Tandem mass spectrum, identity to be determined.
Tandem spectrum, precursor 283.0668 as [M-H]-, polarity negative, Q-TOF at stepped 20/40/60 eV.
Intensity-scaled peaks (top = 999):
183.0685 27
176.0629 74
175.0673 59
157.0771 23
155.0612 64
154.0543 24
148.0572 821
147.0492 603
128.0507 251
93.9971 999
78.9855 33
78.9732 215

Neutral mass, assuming [M-H]-: 283.0668 + 1.0073 = 284.0741 Da.
41 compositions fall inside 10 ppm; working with C11H13FN4O2S (-0.9 ppm; RDBE 7).
Main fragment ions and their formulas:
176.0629 C9H7FN3-, loss of C2H5NO2S
155.0612 C10H7N2-, loss of CH5FN2O2S
93.9971 CH4NO2S-, loss of C10H8FN3
78.9855 CH3O2S-, loss of C10H9FN4
78.9732 HNO2S-, loss of C11H11FN3
Substructures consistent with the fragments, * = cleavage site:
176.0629 *c1cn(-c2c(C)cccc2F)nn1
93.9971 *NS(C)(=O)=O
78.9855 *S(C)(=O)=O
78.9732 *NS(*)(=O)=O
Everything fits Cc1cccc(F)c1-n1cc(CNS(C)(=O)=O)nn1, a C11H13FN4O2S molecule.
